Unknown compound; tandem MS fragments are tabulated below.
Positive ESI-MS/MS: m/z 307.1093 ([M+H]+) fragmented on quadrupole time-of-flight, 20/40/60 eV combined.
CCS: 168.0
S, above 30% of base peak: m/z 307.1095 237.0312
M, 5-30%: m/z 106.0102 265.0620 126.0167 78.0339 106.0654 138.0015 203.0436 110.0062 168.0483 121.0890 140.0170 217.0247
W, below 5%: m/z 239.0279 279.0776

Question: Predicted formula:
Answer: C13H17F3N2OS
Question: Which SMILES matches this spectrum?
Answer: CCSc1ccc(C(=O)N(CC(F)(F)F)C(C)C)cn1
